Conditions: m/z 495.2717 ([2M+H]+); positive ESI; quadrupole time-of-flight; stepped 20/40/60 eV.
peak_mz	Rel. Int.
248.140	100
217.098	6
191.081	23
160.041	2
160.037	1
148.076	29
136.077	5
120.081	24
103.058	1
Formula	C13H17N3O2
Smiles	C=CCNC(=O)NCc1ccc(C(=O)NC)cc1
